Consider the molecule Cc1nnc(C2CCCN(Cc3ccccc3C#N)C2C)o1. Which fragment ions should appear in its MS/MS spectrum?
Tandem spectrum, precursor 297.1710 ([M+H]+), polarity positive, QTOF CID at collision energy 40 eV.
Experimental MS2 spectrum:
89.040:0.07 "C7H5+",96.082:0.03 "C6H10N+",116.050:1.00 "C8H6N+",124.089:0.08 "C6H10N3+",139.087:0.64 "C7H11N2O+",145.077:0.03 "C9H9N2+",165.103:0.10 "C9H13N2O+",173.108:0.16 "C11H13N2+"
Collision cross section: 170.2
